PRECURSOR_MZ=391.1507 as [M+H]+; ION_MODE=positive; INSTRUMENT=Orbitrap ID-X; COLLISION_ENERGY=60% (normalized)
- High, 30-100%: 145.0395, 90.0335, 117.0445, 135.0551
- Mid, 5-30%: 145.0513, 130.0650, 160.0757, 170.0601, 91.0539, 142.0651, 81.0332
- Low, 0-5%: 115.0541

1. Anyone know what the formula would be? C20H18N6O3
2. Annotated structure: COC(=O)C(Cc1c[nH]c2ccccc12)NC(=O)c1cccc(-n2cnnn2)c1
